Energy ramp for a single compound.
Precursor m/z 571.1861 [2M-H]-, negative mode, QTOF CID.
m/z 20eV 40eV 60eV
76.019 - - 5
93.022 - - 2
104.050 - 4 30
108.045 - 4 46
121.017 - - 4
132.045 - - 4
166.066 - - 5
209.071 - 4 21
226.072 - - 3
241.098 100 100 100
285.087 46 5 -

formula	C15H14N2O4
smiles	c1cccc(C(NC(=O)c2ccc(OC)nc2)C(=O)O)c1
